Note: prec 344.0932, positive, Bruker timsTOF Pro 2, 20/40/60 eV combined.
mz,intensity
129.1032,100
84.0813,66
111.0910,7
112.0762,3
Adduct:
[M+H]+
Annotate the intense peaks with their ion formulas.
129.1032 C6H13N2O+, 111.0910 C6H11N2+, 84.0813 C5H10N+
Assignment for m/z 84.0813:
C5H10N+
Chemical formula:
C15H19Cl2N3O2
Rings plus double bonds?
7
Which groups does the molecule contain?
lactam, urea, benzene ring, aryl chloride
Write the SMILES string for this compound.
CC1CCNC(=O)C1NC(=O)NCCc1cc(Cl)cc(Cl)c1
